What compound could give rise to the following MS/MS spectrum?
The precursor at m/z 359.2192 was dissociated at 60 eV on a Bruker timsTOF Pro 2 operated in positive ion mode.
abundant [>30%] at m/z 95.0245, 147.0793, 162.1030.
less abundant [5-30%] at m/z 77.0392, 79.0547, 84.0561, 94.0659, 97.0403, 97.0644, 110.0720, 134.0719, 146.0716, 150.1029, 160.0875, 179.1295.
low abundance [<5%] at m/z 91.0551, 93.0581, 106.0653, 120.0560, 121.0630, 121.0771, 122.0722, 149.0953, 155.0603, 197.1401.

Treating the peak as [M+H]+ leaves a neutral of 359.2192 - 1.0073 = 358.2119 Da.
Candidate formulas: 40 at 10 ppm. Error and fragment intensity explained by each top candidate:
C18H26N6O2 +0.6 ppm, 100%
C15H27FN6O3 -2.6 ppm, 91%
C18H31FN2O2S +8.1 ppm, 99%
Equal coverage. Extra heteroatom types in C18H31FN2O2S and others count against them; C18H26N6O2 stands (+0.6 ppm, RDBE 9).
Proposed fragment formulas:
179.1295 C9H15N4+, loss of C9H12N2O2
162.1030 C9H12N3+, loss of C9H15N3O2
146.0716 C8H8N3+, loss of C10H19N3O2
95.0245 C4H3N2O+, loss of C14H24N4O
84.0561 C3H6N3+, loss of C15H21N3O2
79.0547 C6H7+, loss of C12H20N6O2
77.0392 C6H5+, loss of C12H22N6O2
Bond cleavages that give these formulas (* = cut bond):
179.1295 *NCC1CC(c2nncn2C)CC1*
162.1030 *CC1CC(c2nncn2C)CC1*
146.0716 *C1CC(c2nncn2C)CC1*
95.0245 *C(=O)c1ccnn1*
Formula C18H26N6O2 - structure Cn1cnnc1C1CC(O)C(CNC(=O)c2ccnn2CC2CCC2)C1.
